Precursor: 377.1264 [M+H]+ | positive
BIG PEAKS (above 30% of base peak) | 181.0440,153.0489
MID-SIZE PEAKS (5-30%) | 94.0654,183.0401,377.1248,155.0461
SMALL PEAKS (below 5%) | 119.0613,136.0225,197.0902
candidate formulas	C16H24O8S (-0.2 ppm), C15H19F3N4O2S (+2.8 ppm), C14H27ClF2N2OS2 (-8.0 ppm); 133 CHNOPSFCl formulas within 10 ppm
formula	C15H19F3N4O2S
smiles	Cc1cc(C)nc(SCC(=O)N2CCCC2C(=O)NCC(F)(F)F)n1
instrument	Bruker timsTOF Pro 2
collision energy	20/40/60 eV combined
ccs	177.5
